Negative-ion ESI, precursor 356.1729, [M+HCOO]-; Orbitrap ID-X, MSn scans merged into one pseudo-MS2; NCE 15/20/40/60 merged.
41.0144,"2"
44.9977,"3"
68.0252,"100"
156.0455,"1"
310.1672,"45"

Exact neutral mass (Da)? 311.1746. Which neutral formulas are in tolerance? C17H21N5O (+0.3 ppm), C9H23ClFN9 (-0.6 ppm), C13H26FNO6 (+0.9 ppm), C17H29NS2 (+1.8 ppm), C12H21F4N5 (+4.5 ppm); 9 CHNOPSFCl formulas within 5 ppm. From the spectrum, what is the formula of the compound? C17H21N5O. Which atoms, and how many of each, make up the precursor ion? C18H22N5O3-. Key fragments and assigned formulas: 310.1672 C17H20N5O-, 68.0252 C2H2N3-. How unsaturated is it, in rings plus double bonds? 10. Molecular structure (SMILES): CC(C)C(Cn1ccnn1)NC(=O)Cn1ccc2ccccc21.
